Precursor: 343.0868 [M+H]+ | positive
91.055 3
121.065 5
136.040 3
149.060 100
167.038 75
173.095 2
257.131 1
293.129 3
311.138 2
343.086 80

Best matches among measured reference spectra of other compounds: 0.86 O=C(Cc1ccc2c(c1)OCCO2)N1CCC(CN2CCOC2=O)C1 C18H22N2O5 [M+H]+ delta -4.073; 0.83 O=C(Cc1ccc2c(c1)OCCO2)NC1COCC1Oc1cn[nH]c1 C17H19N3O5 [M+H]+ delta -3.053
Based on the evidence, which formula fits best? C16H14N4O3S
MS2 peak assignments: 167.038 C6H7N4S+, 149.060 C9H9O2+, 121.065 C8H9O+
Tentative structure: CC(C(=O)Nc1nc2n(c1C#N)CCS2)c1ccc2c(c1)OCO2
Exam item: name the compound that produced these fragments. 2-(1,3-dioxaindan-5-yl)-N-{5-cyano-2H,3H-imidazo[2,1-b][1,3]thiazol-6-yl}propanamide
Instrument: Bruker timsTOF Pro 2
CE: 20 eV
CCS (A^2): 258.4
